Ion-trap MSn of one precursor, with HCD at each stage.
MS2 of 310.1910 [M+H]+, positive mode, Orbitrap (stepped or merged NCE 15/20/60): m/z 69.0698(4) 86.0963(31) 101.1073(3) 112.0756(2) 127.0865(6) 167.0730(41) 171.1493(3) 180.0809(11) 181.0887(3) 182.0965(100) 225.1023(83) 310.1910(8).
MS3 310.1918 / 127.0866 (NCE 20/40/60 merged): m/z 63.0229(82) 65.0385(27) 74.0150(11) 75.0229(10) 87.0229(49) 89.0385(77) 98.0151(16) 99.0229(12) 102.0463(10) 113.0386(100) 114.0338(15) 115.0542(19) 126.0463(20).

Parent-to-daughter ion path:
C19H24N3O+, minus C13H13N gives C6H11N2O+
FORMULA: C19H23N3O
SMILES: O=C(NC(Cc1ccccn1)c1ccccc1)N1CCCCC1
